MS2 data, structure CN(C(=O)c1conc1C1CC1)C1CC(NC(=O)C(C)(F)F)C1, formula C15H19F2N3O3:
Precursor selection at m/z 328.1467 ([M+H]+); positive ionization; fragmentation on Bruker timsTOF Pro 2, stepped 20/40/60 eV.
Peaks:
LARGE: [108.045	136.040	193.116 [C8H15F2N2O+]	328.148 [C15H20F2N3O3+]]
MEDIUM: [68.014	94.066	162.074 [C7H10F2NO+]	167.083	219.114]
SMALL: [80.050	84.081 [C5H10N+]	114.072 [C6H9FN+]]
Ion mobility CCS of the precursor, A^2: 175.1
